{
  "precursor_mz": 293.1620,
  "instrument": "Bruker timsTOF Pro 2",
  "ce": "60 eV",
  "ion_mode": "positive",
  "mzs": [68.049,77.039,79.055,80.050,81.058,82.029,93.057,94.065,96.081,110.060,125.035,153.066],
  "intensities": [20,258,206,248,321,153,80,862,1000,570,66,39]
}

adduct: [M+H]+
formula: C14H20N4O3
rdbe: 7
smiles: c1(=O)[nH]c(=O)n(CC)cc1CNC(=O)C12CCC1CNC2
